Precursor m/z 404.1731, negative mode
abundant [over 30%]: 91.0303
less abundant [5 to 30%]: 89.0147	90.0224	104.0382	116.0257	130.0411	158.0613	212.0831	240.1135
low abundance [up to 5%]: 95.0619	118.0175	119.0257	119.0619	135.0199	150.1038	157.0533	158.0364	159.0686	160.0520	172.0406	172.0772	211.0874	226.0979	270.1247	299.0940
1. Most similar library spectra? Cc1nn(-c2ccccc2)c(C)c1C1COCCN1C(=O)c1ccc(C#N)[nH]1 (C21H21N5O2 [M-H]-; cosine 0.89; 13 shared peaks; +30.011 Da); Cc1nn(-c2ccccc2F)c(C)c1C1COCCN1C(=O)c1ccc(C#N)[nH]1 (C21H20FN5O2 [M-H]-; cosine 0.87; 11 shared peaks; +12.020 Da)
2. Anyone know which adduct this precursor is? [M-H]-
3. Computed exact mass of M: 405.1801
4. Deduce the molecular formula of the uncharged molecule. C22H23N5O3
5. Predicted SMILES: COc1cccc(-n2nc(C)c(C3COCCN3C(=O)c3ccc(C#N)[nH]3)c2C)c1
6. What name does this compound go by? 5-{3-[1-(3-methoxyphenyl)-3,5-dimethyl-1H-pyrazol-4-yl]morpholine-4-carbonyl}-1H-pyrrole-2-carbonitrile
7. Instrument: Bruker timsTOF Pro 2
8. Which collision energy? 60 eV
9. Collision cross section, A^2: 202.6
